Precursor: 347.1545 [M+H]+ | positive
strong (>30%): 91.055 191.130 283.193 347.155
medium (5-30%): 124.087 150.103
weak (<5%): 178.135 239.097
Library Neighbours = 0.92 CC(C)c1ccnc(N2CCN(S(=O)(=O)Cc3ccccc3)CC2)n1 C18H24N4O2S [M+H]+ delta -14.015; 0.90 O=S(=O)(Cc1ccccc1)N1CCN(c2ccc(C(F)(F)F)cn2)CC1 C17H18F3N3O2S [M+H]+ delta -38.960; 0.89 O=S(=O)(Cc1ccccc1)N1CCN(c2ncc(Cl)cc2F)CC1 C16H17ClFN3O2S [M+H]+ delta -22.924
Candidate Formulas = C25H18N2 (+0.6 ppm), C14H29ClFO4P (-1.1 ppm), C15H27N2O3PS (-2.2 ppm), C17H22N4O2S (+2.5 ppm), C13H24F2O8 (+9.5 ppm); 69 CHNOPSFCl formulas within 10 ppm
Formula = C17H22N4O2S
Precursor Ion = C17H23N4O2S+
Smiles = Cc1cnc(N2CCN(S(=O)(=O)Cc3ccccc3)CC2)nc1C
Instrument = Bruker timsTOF Pro 2
Collision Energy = 20 eV
Ccs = 177.0
